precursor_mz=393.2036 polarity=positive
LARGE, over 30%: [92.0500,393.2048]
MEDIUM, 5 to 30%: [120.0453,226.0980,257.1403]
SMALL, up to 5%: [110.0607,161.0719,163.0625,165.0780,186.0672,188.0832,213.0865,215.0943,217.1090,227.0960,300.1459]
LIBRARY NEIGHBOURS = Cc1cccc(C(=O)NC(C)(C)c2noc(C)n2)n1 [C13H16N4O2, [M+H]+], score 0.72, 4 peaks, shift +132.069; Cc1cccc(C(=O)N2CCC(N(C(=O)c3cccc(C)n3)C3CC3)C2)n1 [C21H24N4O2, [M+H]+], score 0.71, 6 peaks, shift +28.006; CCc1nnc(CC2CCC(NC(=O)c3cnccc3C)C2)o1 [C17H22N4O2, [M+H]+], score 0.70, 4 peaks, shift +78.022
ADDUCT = [M+H]+
NEUTRAL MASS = 392.1961
CANDIDATE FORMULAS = C21H24N6O2 (+0.6 ppm), C16H32F4N2S2 (+5.1 ppm), C14H29N6O5P (+6.7 ppm), C12H31F2N6O2PS (+7.2 ppm), C19H31F2O4P (+9.0 ppm); 86 CHNOPSFCl formulas within 10 ppm
FORMULA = C21H24N6O2
RDBE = 13
GROUPS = amide; pyridine; piperidine; pyrimidine
SMILES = Cc1cccnc1C(=O)NC1(C2CCN(c3ncnc4onc(C)c34)CC2)CC1
INSTRUMENT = Bruker timsTOF Pro 2
COLLISION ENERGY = 20/40/60 eV combined
CCS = 188.1
